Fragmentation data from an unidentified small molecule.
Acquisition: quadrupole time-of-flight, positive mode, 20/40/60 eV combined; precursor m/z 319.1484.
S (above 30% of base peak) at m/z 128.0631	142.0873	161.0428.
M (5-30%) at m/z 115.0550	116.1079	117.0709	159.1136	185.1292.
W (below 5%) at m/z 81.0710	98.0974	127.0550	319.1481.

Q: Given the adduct [M+H]+, what is the neutral mass? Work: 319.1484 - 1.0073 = 318.1411 Da.
48 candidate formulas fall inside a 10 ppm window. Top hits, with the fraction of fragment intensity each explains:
C8H24FN6O2PS +2.6 ppm, 100%
C17H22N2O2S +2.9 ppm, 100%
C10H19FN8OS +7.8 ppm, 99%
Result: C17H22N2O2S (+2.9 ppm, RDBE 8). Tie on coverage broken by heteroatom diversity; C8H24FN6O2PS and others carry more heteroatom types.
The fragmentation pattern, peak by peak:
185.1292 C9H17N2O2+, loss of C8H6S
161.0428 C10H9S+, loss of C7H14N2O2
159.1136 C7H15N2O2+, loss of C10H8S
142.0873 C7H12NO2+, loss of C10H11NS
116.1079 C6H14NO+, loss of C11H9NOS
98.0974 C6H12N+, loss of C11H11NO2S
81.0710 C6H9+, loss of C11H14N2O2S
Substructure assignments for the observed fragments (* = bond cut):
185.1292 *C(C)NC(=O)N1CCC(CO)CC1
161.0428 *C(C)c1csc2ccccc12
159.1136 *NC(=O)N1CCC(CO)CC1
142.0873 *C(=O)N1CCC(CO)CC1
Everything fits N-[1-(1-benzothiophen-3-yl)ethyl]-4-(hydroxymethyl)piperidine-1-carboxamide, C17H22N2O2S, SMILES CC(NC(=O)N1CCC(CO)CC1)c1csc2ccccc12.
